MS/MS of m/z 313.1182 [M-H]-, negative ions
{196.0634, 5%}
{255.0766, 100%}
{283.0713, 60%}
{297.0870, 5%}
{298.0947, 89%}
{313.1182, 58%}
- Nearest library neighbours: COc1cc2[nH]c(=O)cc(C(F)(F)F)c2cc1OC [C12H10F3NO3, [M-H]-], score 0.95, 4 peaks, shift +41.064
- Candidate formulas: C11H27N2O2PS2 (+1.0 ppm), C10H15FN8O3 (+1.2 ppm), C16H21F2O2P (+2.4 ppm), C17H18N2O4 (-3.8 ppm); 23 CHNOPSFCl formulas within 5 ppm
- Write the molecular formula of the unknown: C17H18N2O4
- Report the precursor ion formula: C17H17N2O4-
- Note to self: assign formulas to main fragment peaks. 298.0947 C16H14N2O4-; 283.0713 C15H11N2O4-; 255.0766 C14H11N2O3-
- Neutral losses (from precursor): CH3 (a methyl radical) to 298.0947
- Into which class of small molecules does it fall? Organoheterocyclic compounds > Indoles and derivatives > Pyridoindoles
- Translate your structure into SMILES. CCc1c(C(=O)OC)ncc2[nH]c3cc(OC)c(OC)cc3c12
- Compound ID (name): DMCM
- Instrument: Orbitrap ID-X
- CE: NCE 20/30/60 merged
